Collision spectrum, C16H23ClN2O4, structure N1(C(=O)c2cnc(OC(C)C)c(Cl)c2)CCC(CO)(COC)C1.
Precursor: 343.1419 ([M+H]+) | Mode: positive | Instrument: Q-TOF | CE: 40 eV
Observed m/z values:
Ion m/z;Height
96.082;7
127.990;10
146.118;9
155.985;100
